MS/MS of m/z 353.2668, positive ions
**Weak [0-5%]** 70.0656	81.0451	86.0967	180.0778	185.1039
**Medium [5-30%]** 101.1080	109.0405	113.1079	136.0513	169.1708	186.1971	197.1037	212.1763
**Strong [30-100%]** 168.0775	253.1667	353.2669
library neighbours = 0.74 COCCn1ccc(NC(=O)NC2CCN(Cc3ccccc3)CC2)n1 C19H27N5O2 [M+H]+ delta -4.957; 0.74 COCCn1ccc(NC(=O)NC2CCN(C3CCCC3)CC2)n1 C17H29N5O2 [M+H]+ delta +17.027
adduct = [M+H]+
formula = C17H32N6O2
fragments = 253.1667 C12H21N4O2+, 212.1763 C11H22N3O+, 197.1037 C8H13N4O2+, 186.1971 C10H24N3+, 169.1708 C10H21N2+, 168.0775 C7H10N3O2+, 136.0513 C6H6N3O+, 101.1080 C5H13N2+
smiles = COCCn1cc(NC(=O)NCC(C(C)C)N2CCN(C)CC2)cn1
instrument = Bruker timsTOF Pro 2
collision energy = stepped 20/40/60 eV
ccs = 191.8
